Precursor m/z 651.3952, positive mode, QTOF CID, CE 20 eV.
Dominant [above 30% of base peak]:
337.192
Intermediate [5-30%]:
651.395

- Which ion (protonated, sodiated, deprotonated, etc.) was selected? [2M+Na]+
- MONOISOTOPIC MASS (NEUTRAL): 314.2028
- Identify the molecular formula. C16H30N2O2S
- State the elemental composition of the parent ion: C32H60N4NaO4S2+
